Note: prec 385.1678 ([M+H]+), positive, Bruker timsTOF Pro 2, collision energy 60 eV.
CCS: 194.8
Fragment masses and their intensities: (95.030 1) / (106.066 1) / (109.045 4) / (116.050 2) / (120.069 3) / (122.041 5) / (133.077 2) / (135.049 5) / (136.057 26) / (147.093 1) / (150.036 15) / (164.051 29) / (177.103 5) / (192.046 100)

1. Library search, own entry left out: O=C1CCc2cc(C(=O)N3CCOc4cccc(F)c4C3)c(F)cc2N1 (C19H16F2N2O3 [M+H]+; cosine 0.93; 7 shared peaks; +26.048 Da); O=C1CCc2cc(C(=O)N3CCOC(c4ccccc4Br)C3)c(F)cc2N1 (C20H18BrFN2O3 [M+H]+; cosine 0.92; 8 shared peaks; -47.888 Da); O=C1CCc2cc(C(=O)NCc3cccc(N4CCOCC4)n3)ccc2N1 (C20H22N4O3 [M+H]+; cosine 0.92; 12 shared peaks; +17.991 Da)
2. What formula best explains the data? C20H21FN4O3
3. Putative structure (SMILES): O=C1CCc2cc(C(=O)NCc3cccc(N4CCOCC4)n3)c(F)cc2N1
